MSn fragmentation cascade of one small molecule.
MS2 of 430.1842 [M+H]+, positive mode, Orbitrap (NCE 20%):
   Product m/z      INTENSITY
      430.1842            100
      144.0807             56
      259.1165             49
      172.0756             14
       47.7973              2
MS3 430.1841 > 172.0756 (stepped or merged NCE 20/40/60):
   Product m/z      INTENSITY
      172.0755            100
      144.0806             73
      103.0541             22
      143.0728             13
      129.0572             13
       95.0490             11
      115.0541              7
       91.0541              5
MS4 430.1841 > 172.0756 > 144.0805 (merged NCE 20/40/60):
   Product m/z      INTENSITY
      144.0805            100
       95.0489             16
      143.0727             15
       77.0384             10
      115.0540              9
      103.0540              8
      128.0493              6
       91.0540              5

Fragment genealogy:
C22H23F3N5O+ -(C11H13F3N4)-> C11H10NO+ -(CO)-> C10H10N+
Formula	C22H22F3N5O
Smiles	Cn1cc(CC(=O)N2CC3CN(c4nccc(C(F)(F)F)n4)CC3C2)c2ccccc21
